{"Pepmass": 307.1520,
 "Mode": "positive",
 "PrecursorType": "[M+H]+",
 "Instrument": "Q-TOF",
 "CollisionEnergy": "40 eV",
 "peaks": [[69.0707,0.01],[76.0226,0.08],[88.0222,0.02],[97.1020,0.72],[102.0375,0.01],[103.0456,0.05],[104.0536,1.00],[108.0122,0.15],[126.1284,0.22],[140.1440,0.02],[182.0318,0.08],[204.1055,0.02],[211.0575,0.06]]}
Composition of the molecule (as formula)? C13H26N2O2S2. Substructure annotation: secondary amine, sulfonamide, thioether. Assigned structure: C1CSCCN1S(=O)(=O)CCNC1CCCC1(C)C.
